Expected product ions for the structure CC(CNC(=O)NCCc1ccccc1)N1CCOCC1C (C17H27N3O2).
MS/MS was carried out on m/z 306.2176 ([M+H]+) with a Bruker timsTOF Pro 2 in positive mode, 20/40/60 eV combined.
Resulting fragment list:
**+++ (above 30% of base peak)** 105.0703, 205.1346, 306.2180
**++ (5-30%)** 142.1235, 159.1496, 185.1292
**+ (below 5%)** 77.0390, 79.0546, 103.0546, 122.0969, 127.0872
